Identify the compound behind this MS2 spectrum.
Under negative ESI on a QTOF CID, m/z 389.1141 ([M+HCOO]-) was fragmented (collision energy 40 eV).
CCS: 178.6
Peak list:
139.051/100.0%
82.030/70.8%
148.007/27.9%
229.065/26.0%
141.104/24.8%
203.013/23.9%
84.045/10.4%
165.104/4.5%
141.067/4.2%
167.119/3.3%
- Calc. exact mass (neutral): 344.1154
- Best-matching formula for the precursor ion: C14H21N4O7S-
- For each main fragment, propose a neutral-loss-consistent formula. 203.013 C6H7N2O4S-, 148.007 C4H6NO3S-, 141.104 C7H13N2O-, 141.067 C6H9N2O2-, 139.051 C6H7N2O2-, 84.045 C4H6NO-, 82.030 C4H4NO-
- Note: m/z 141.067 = C6H9N2O2-
- The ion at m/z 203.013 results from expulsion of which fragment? C8H14N2O3
- What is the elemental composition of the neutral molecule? C13H20N4O5S
- Degrees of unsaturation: 6
- Please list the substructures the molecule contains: amide, sulfonamide, piperidine, pyrimidine
- Structure, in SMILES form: c1(=O)n(C)cc(S(=O)(=O)N2CCCCC2C(=O)NC)c(=O)n1C
